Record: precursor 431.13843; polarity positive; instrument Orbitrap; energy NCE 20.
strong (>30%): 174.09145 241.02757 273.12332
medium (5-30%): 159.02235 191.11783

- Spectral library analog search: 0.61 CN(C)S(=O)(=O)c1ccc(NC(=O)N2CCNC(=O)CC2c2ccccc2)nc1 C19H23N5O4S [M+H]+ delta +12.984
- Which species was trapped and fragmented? [M+H]+
- So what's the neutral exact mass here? 430.1311
- Candidate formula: C20H22N4O5S
- Unsaturation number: 12
- What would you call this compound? EiM08-26631
- Which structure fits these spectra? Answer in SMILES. COc1ccc2[nH]cc(CCNC(=O)c3sc(NC(=O)CCC(=O)O)nc3C)c2c1
